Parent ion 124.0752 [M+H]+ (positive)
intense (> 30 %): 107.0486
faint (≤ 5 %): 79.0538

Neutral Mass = 123.0684
Formula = C7H9NO
Fragments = 107.0486 C7H7O+
Rdbe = 4
Class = Benzenoids > Benzene and substituted derivatives
Smiles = NCc1ccccc1O
Name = 2-(Aminomethyl)phenol
Reported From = Reseda odorata, Fagopyrum esculentum
Instrument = Orbitrap ID-X
Collision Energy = NCE 15%
